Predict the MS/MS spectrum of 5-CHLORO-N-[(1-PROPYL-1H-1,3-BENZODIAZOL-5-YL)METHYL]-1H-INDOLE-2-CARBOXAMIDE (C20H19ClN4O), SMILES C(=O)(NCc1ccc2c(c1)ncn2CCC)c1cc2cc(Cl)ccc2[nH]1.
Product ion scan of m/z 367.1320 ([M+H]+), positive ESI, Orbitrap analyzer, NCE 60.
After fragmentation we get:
mz = [216.1133,190.1339,178.0055,174.1151,174.0663,173.1074,148.0869,132.0681,131.0603,119.0603];
intensity = [29,802,24,26,102,182,1000,41,454,43];
label = ["C12H14N3O+","C11H16N3+","C9H5ClNO+","C11H14N2+","C9H8N3O+","C11H13N2+","C8H10N3+","C8H8N2+","C8H7N2+","C7H7N2+"]
